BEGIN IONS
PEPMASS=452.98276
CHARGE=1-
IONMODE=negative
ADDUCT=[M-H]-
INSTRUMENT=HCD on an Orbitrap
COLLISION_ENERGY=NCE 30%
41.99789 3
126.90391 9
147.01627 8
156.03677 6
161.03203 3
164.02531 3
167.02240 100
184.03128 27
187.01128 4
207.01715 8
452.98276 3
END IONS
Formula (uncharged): C14H11F4IN4O. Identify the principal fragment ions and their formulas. 167.02240 C5H3F4N2-; 147.01627 C5H2F3N2-; 126.90391 I-. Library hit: 2-[3,5-bis(difluoromethyl)-1H-pyrazol-1-yl]-N'-(3-iodobenzylidene)acetohydrazide. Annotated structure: O=C(Cn1nc(C(F)F)cc1C(F)F)NN=Cc1cccc(I)c1.
